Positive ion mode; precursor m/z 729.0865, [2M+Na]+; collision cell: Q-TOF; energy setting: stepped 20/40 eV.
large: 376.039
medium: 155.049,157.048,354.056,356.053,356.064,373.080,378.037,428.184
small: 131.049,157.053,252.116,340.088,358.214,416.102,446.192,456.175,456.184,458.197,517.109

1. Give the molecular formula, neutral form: C16H16ClNO4S
2. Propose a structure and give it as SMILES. c1cccc(Cl)c1Oc1ccc(S(=O)(=O)NC2CCOC2)cc1
